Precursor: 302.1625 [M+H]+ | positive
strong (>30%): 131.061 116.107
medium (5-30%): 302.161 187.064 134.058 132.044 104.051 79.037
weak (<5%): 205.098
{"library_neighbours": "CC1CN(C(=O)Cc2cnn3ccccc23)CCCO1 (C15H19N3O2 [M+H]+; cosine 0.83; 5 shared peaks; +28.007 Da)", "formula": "C15H19N5O2", "fragments": "132.044 C8H6NO+, 116.107 C6H14NO+, 104.051 C7H6N+", "name": "1-(5-methyl-1,4-oxazepan-4-yl)-2-[4-(1H-1,2,3,4-tetrazol-1-yl)phenyl]ethan-1-one", "smiles": "O=C(Cc1ccc(-n2cnnn2)cc1)N1CCOCCC1C", "instrument": "Bruker timsTOF Pro 2", "collision_energy": "20/40/60 eV combined"}
